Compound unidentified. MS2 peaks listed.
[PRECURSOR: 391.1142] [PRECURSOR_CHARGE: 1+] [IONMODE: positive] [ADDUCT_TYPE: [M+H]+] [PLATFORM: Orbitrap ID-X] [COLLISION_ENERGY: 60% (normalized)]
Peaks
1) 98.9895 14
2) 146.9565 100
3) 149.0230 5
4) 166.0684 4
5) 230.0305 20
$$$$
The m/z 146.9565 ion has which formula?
C4H3O2S2+
Formula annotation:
C19H22N2O3S2
double_bond_equivalents:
10
Output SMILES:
O=C(C1CCCCN1S(=O)(=O)c1cccs1)N1CCc2ccccc2C1
